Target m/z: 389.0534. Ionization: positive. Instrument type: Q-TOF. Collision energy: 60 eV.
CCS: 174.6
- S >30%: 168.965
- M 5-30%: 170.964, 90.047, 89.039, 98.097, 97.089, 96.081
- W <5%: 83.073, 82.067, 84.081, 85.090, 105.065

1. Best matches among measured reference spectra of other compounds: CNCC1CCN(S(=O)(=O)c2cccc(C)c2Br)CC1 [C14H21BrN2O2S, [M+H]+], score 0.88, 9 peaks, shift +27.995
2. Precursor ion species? [M+H]+
3. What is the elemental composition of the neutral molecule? C15H21BrN2O3S
4. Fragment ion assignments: 168.965 C7H6Br+, 90.047 C7H6+, 89.039 C7H5+
5. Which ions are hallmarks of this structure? 84.081 = tetrahydropyridinium (piperidine type)
6. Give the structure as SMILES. CC1CC(N)CCN1C(=O)CS(=O)(=O)Cc1cccc(Br)c1
